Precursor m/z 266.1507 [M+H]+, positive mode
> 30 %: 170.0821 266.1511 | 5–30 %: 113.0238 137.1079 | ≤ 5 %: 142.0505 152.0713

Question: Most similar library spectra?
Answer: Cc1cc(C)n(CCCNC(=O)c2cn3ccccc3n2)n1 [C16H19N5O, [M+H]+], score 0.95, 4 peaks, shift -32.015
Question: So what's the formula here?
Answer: C13H19N3O3
Question: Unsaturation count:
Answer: 6
Question: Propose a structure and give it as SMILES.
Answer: Cc1cc(C)n(CCCNC(=O)C2CC2C(=O)O)n1
Question: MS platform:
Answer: Bruker timsTOF Pro 2
Question: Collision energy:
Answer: 20 eV
Question: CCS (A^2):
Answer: 165.0
